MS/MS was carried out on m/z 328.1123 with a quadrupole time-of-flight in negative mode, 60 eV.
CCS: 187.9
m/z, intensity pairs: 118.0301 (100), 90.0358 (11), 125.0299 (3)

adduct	[M-H]-
neutral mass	329.1198
candidate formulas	C17H19N3O2S (-0.7 ppm), C12H19F4N3OS (+3.3 ppm), C10H24N3O5PS (+6.5 ppm), C12H17ClFN7O (+8.7 ppm); 54 CHNOPSFCl formulas within 10 ppm
formula	C17H19N3O2S
precursor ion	C17H18N3O2S-
fragments	118.0301 C7H4NO-, 90.0358 C6H4N-
smiles	CC(C)(C)c1csc(CNC(=O)COc2ccccc2C#N)n1
name	N-[(4-tert-butyl-1,3-thiazol-2-yl)methyl]-2-(2-cyanophenoxy)acetamide
